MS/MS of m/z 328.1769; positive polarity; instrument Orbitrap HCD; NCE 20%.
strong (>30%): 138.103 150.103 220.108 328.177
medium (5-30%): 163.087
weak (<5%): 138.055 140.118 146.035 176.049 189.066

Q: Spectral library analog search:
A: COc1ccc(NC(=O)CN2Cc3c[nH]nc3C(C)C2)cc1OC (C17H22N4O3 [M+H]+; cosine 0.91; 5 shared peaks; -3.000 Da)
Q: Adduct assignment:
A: [M+H]+
Q: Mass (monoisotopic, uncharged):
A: 327.1695
Q: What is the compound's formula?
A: C17H21N5O2
Q: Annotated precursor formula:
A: C17H22N5O2+
Q: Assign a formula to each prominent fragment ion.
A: 220.108 C11H14N3O2+, 163.087 C9H11N2O+, 150.103 C8H12N3+, 138.103 C7H12N3+
Q: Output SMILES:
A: CC(=O)Nc1cccc(NC(=O)CN2Cc3cn[nH]c3C(C)C2)c1
